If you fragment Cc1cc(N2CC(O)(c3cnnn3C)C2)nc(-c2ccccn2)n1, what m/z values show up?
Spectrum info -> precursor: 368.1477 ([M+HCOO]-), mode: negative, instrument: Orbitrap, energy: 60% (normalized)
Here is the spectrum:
# above 30% of base peak
44.998 / 54.034
# 5-30%
184.087 / 82.040 / 124.051 / 211.098 / 132.056 / 41.003 / 209.083
# below 5%
185.083 / 199.098
